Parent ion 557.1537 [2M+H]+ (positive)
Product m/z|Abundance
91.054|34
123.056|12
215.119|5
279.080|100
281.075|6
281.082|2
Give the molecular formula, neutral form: C13H14N2O3S. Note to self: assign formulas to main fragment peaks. 279.080 C13H15N2O3S+; 123.056 C6H7N2O+; 91.054 C7H7+. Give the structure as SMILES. O=S(=O)(Cc1ccccc1)NCc1ccnc(O)c1. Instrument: Bruker timsTOF Pro 2. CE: 20/40/60 eV combined. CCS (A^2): 219.2.
